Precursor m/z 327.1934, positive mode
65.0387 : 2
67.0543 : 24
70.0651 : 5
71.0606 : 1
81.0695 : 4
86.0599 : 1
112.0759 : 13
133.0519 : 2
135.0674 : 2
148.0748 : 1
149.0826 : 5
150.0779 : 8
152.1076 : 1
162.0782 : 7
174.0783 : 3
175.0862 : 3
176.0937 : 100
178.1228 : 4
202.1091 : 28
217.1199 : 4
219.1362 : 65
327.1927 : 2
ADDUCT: [M+H]+
FORMULA: C17H22N6O
FRAGMENTS: 219.1362 C10H15N6+; 202.1091 C10H12N5+; 176.0937 C8H10N5+; 112.0759 C6H10NO+; 67.0543 C5H7+
SMILES: Cn1ncc2c(N3CCN(C(=O)CC4C=CCC4)CC3)ncnc21
INSTRUMENT: Bruker timsTOF Pro 2
COLLISION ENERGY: 40 eV
CCS: 179.0
